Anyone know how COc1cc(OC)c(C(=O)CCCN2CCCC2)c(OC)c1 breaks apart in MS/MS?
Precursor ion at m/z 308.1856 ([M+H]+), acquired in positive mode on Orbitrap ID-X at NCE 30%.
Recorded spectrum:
S (>30%) | 140.1068 [C8H14NO+] 237.1124 [C13H17O4+]
M (5-30%) | 98.0598 [C5H8NO+] 195.0654 [C10H11O4+]
W (<5%) | 70.0648 [C4H8N+] 181.0859 [C10H13O3+]
